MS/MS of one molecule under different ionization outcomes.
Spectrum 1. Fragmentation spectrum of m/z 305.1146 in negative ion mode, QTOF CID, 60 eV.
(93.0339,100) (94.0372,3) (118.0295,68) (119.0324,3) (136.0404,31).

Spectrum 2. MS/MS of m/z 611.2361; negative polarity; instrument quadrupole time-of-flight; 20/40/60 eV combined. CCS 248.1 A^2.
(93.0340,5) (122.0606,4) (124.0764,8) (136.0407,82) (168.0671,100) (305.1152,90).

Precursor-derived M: 306.1219 from 305.1146 as [M-H]-; 306.1217 from 611.2361 as [2M-H]-.
Elemental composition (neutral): C15H18N2O5
What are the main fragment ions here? from the [M-H]- precursor, 136.0404 C7H6NO2-, 118.0295 C7H4NO-, 93.0339 C6H5O-
Propose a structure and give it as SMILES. NC(=O)c1ccc(OCCC(=O)N2CCCC2C(=O)O)cc1
